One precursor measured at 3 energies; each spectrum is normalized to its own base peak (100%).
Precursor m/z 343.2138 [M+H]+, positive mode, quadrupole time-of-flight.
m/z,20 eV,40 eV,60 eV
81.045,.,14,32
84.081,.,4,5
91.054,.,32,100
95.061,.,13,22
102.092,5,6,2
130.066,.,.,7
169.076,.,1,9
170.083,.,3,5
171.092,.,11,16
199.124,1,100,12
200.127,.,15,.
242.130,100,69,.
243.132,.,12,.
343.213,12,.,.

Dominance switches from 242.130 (C14H16N3O+) to 91.054 (C7H7+) across the collision energy range.
Fragments: 242.130 C14H16N3O+, 199.124 C13H15N2+, 95.061 C5H7N2+, 91.054 C7H7+, 81.045 C4H5N2+
Formula: C19H26N4O2
Smiles: O=C(NCc1nccn1CCCc1ccccc1)N1CCCC(O)C1
